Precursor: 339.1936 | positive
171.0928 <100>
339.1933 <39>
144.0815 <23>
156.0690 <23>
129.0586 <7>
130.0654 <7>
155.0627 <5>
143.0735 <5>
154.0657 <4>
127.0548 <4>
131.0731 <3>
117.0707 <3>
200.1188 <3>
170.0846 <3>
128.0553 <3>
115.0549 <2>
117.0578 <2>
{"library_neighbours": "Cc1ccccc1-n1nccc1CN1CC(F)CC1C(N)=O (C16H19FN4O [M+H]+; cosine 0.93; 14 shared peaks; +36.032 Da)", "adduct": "[M+H]+", "formula": "C18H22N6O", "precursor_ion": "C18H23N6O+", "fragments": "200.1188 C12H14N3+, 171.0928 C11H11N2+, 156.0690 C10H8N2+, 155.0627 C10H7N2+, 154.0657 C11H8N+", "smiles": "COC1CN(Cc2ccnn2-c2ccccc2C)CC1c1c[nH]nn1", "instrument": "Bruker timsTOF Pro 2", "collision_energy": "stepped 20/40/60 eV", "ccs": "177.1"}
